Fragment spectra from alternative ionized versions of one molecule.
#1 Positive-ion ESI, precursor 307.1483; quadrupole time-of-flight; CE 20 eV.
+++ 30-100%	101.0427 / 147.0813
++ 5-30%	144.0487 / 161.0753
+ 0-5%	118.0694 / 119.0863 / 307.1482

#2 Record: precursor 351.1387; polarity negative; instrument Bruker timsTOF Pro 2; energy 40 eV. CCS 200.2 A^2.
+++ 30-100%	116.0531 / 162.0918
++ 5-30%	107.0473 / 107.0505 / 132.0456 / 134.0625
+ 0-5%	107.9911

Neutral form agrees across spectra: 306.1410 from 307.1483 as [M+H]+, 306.1405 from 351.1387 as [M+HCOO]-.
1. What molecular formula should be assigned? C16H22N2O2S
2. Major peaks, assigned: from the [M+H]+ precursor, 161.0753 C6H13N2OS+; 147.0813 C10H11O+; 144.0487 C6H10NOS+; 118.0694 C5H12NS+; 101.0427 C5H9S+
3. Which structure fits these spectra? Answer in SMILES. C1CC(NC(=O)NCC2CCCS2)c2cccc(C)c2O1
